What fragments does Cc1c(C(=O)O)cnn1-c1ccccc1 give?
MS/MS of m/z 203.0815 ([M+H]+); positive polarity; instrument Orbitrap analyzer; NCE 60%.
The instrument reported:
major, 30-100%:
91.0542	95.0491	117.0573	118.0651
moderate, 5-30%:
51.0229	65.0385	77.0385 [C6H5+]	105.0448	115.0543	116.0496	130.0652	142.0527 [C9H6N2+]
